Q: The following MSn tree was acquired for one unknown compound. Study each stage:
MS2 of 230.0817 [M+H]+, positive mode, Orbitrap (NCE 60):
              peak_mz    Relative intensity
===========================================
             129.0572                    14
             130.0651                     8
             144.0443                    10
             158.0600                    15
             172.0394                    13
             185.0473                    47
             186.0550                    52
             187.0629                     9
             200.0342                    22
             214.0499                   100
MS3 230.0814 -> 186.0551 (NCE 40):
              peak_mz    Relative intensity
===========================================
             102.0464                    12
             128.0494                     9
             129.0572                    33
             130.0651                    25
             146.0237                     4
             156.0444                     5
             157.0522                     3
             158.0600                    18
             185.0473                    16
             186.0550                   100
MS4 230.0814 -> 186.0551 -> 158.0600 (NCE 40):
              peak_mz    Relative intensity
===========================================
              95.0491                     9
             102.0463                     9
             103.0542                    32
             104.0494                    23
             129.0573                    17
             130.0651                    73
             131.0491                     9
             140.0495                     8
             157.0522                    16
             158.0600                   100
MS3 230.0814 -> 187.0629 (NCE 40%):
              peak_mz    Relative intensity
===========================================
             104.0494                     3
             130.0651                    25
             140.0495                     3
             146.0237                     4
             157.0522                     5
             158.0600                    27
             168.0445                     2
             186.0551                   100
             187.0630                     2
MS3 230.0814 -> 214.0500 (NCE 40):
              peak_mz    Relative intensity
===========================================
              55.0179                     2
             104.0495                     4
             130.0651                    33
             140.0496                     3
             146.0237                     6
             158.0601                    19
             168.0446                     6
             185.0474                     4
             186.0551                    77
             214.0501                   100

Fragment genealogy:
C13H12NO3+ -(C2H4O)-> C11H8NO2+ -(CO)-> C10H8NO+
C13H12NO3+ -(C2H3O)-> C11H9NO2+
C13H12NO3+ -(CH4)-> C12H8NO3+
Formula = C13H11NO3
Class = Furanoquinolines
Name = Pteleine
Smiles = COc1ccc2nc3occc3c(OC)c2c1
